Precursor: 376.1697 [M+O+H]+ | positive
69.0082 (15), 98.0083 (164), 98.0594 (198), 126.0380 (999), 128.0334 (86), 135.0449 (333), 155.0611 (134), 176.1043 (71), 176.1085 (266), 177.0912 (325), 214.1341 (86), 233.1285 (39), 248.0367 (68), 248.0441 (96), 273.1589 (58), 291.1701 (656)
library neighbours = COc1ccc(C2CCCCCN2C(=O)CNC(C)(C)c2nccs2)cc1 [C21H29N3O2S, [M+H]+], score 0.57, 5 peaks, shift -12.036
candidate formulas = C19H25N3O2S (+2.1 ppm), C11H24ClF2N7O2 (+7.5 ppm), C14H23F2N7S (-8.0 ppm); 64 CHNOPSFCl formulas within 10 ppm
formula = C19H25N3O2S
precursor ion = C19H26N3O3S+
smiles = COc1ccc(C2CCCN2C(=O)CNC(C)(C)c2nccs2)cc1
instrument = Bruker timsTOF Pro 2
collision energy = stepped 20/40/60 eV
ccs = 193.2
